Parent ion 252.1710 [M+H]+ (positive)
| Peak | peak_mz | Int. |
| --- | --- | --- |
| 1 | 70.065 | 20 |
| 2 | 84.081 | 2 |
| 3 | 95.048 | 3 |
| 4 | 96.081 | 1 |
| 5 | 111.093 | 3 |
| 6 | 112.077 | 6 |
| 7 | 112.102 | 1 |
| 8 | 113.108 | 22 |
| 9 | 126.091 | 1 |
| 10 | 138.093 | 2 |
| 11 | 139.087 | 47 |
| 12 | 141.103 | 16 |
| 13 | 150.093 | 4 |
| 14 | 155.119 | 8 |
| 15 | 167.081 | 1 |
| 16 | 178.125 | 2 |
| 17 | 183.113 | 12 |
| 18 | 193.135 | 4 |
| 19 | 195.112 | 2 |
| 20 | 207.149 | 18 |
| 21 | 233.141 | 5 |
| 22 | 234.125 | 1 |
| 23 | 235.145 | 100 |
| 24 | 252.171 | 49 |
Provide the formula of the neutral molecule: C13H21N3O2
Top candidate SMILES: NC1(CC(=O)N2CCN(C3CC3)C(=O)C2)CCC1
Instrument: Bruker timsTOF Pro 2
Collision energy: 20 eV
CCS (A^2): 164.6
